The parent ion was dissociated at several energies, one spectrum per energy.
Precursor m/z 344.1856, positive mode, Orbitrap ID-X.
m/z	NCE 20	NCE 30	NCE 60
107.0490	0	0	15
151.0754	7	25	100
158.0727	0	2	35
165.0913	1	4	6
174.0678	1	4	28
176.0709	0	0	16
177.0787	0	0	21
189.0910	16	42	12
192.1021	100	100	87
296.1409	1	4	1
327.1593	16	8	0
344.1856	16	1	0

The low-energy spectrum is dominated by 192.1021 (C11H14NO2+), the high-energy spectrum by 151.0754 (C9H11O2+).
Precursor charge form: [M+H]+. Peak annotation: 327.1593 C20H23O4+, 192.1021 C11H14NO2+, 189.0910 C12H13O2+, 177.0787 C10H11NO2+, 176.0709 C10H10NO2+, 174.0678 C11H10O2+, 158.0727 C11H10O+, 151.0754 C9H11O2+. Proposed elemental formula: C20H25NO4. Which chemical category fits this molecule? Organoheterocyclic compounds > Isoquinolines and derivatives > Benzylisoquinolines. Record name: Tetrahydropapaverine. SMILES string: c1c(OC)c(OC)cc2c1C(Cc1ccc(OC)c(OC)c1)NCC2.
